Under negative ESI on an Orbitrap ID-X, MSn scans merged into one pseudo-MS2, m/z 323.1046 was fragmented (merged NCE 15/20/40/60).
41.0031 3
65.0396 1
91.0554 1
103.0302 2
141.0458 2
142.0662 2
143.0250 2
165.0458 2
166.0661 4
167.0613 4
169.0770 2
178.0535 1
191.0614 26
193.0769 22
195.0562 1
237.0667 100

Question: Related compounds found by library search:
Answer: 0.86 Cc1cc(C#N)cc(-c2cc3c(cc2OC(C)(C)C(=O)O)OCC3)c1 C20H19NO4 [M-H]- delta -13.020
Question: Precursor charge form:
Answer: [M-H]-
Question: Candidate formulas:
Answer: C13H19F3N2O2S (-0.2 ppm), C8H20ClF3N6S (+2.5 ppm), C18H16N2O4 (+2.7 ppm), C15H20ClF3O2 (+4.6 ppm), C10H20N4O6S (+4.7 ppm); 29 CHNOPSFCl formulas within 5 ppm
Question: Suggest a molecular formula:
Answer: C18H16N2O4
Question: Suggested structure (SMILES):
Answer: c1ncc(C#N)cc1-c1cc2c(cc1OC(C)(C)C(=O)O)OCC2
